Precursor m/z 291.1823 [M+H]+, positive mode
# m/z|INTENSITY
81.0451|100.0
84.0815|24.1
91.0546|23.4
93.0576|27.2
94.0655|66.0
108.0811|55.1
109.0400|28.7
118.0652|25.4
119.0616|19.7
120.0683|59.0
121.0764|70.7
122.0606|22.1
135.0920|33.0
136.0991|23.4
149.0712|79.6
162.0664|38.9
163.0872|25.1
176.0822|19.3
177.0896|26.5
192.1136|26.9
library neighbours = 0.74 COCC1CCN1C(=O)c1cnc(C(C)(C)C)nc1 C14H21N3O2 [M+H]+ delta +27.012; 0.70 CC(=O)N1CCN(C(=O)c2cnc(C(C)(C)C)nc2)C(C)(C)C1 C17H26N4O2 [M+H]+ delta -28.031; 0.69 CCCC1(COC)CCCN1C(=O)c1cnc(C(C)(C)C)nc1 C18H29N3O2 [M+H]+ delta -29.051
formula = C15H22N4O2
precursor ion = C15H23N4O2+
rdbe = 7
name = 4-(2-tert-butylpyrimidine-5-carbonyl)-5,5-dimethylpiperazin-2-one
smiles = CC1(C)CNC(=O)CN1C(=O)c1cnc(C(C)(C)C)nc1
instrument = Bruker timsTOF Pro 2
collision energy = 60 eV
ccs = 175.7
